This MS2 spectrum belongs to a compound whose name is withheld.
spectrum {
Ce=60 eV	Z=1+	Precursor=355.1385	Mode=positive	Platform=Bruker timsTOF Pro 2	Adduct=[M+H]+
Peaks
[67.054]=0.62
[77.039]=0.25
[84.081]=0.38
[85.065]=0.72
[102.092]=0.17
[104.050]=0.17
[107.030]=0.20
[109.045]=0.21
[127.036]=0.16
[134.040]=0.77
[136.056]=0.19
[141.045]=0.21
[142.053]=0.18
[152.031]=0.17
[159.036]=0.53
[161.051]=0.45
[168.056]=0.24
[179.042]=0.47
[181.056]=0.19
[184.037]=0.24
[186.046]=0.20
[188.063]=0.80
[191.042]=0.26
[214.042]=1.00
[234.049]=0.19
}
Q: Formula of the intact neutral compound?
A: C16H17F3N4O2
Q: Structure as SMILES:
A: O=C(NCC1CCCO1)Nc1cnn(-c2ccccc2)c1C(F)(F)F
